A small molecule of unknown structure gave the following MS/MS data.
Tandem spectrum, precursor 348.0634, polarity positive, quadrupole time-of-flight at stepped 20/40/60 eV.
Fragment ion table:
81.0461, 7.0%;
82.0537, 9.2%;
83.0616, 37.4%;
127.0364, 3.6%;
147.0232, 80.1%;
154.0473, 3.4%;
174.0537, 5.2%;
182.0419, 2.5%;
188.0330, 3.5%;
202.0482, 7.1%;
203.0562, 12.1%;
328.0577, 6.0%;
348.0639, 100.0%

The [M+H]+ assignment implies a neutral mass of 348.0634 - 1.0073 = 347.0561 Da.
Within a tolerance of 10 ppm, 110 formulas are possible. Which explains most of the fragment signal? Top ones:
C16H6FN7O2 -1.7 ppm, 100%
C11H6F5N7O +2.1 ppm, 100%
C15H10FN3O6 +2.2 ppm, 100%
C13H12F3N3O3S +2.8 ppm, 100%
C11H14F5N3S2 +3.4 ppm, 100%
Both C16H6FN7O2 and C13H12F3N3O3S rationalize the MS/MS pattern to the same extent, and the correct formula is C13H12F3N3O3S (+2.8 ppm, RDBE 8).
Major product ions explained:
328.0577 C13H12F2N3O3S+, loss of hydrogen fluoride (FH)
202.0482 C9H7F3NO+, loss of C4H6N2O2S
174.0537 C8H7F3N+, loss of C5H6N2O3S
83.0616 C4H7N2+, loss of C9H6F3NO3S
82.0537 C4H6N2+, loss of C9H7F3NO3S
Pieces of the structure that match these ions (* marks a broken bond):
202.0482 *N1CCOc2c1cccc2C(F)(F)F
83.0616 *c1cn(C)cn1
82.0537 *c1cn(C)cn1
Taken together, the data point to 4-[(1-methyl-1H-imidazol-4-yl)sulfonyl]-8-(trifluoromethyl)-3,4-dihydro-2H-1,4-benzoxazine (C13H12F3N3O3S; Cn1cnc(S(=O)(=O)N2CCOc3c2cccc3C(F)(F)F)c1).
